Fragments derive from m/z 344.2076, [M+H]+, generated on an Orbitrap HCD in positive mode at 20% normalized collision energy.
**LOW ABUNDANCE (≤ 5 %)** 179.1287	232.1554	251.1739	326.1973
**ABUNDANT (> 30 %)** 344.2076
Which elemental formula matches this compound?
C18H25N5O2
Give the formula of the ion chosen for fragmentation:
C18H26N5O2+
Product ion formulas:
326.1973 C18H24N5O+
Molecular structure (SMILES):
Cc1nc(NCCNC(=O)C(C)Oc2ccccc2)cc(N(C)C)n1
